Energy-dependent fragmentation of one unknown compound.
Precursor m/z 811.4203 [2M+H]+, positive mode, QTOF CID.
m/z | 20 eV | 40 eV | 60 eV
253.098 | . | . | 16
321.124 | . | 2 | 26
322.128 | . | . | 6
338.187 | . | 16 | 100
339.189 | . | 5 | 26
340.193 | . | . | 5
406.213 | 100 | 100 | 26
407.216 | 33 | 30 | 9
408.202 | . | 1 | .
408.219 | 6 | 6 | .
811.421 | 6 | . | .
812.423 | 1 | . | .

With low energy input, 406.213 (C24H28N3O3+) is the prominent product ion; with high energy input, 338.187 (C20H24N3O2+) is.
formula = C24H27N3O3
smiles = O=C(NCc1cccc(C(=O)N2CCCCC2)c1)c1cccc(NC(=O)C2CC2)c1
